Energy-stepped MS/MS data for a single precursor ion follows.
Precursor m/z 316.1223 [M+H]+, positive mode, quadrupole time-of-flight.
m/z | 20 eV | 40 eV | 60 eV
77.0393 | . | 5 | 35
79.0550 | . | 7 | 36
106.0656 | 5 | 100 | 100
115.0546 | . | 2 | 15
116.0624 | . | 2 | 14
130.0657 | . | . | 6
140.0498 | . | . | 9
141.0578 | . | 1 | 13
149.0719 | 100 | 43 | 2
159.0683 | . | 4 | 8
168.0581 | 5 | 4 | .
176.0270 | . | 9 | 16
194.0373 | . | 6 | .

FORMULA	C17H18ClN3O
SMILES	Cc1cccc(CNC(=O)N2CCc3cc(Cl)ccc3C2)n1
